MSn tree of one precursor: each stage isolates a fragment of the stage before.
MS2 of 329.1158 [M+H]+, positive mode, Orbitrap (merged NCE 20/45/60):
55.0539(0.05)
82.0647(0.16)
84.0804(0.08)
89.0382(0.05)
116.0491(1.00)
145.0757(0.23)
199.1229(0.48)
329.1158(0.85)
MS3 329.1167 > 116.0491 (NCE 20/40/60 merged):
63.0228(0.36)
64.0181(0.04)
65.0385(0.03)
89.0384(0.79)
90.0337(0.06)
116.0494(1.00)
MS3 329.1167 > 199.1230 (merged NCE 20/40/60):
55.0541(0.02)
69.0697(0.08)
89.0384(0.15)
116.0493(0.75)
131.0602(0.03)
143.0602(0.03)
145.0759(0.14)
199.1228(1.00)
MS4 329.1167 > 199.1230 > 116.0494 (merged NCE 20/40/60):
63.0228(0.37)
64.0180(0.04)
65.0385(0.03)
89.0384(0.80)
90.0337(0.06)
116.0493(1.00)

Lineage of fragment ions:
C17H18ClN4O+ -(C9H12ClN3O)-> C8H6N+
C17H18ClN4O+ -(C4H3ClN2O)-> C13H15N2+ -(C5H9N)-> C8H6N+
Formula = C17H17ClN4O
Smiles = O(c1ncc(Cl)cn1)C1CCN(Cc2cccc(C#N)c2)CC1
